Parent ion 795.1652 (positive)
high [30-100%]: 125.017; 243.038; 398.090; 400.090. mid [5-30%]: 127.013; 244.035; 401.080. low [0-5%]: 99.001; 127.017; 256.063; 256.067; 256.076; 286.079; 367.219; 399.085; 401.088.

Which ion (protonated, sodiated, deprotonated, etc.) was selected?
[2M+H]+
Exact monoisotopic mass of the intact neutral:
397.0805
Write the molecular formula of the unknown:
C18H15ClF3N3O2
Annotated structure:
CN(Cc1ccccc1Cl)C(=O)c1ccc2c(c1)[nH]c(=O)n2CC(F)(F)F
Instrument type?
Bruker timsTOF Pro 2
Collision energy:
60 eV
CCS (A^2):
259.8
